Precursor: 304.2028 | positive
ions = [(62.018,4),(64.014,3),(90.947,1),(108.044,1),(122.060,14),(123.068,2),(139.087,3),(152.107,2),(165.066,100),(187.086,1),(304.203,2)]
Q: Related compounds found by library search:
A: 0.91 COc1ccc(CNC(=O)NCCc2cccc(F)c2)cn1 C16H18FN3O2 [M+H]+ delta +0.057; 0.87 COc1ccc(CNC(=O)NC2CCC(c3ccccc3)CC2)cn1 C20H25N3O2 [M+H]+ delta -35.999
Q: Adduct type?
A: [M+H]+
Q: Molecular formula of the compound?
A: C17H25N3O2
Q: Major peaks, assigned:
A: 165.066 C8H9N2O2+, 122.060 C7H8NO+
Q: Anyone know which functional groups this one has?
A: methoxy; urea; pyridine
Q: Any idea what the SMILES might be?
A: c1cc(OC)c(CNC(=O)NC2CC2C2CCCCC2)cn1
Q: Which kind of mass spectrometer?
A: Orbitrap ID-X
Q: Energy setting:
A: NCE 45
